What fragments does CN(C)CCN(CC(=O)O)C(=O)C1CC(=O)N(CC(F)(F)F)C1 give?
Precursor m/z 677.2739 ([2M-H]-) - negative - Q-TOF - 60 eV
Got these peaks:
- intense, > 30 %: 183.1140 [C9H15N2O2-]; 338.1330 [C13H19F3N3O4-]
- moderate, 5–30 %: 112.0395 [C5H6NO2-]; 145.0979 [C6H13N2O2-]; 164.0319
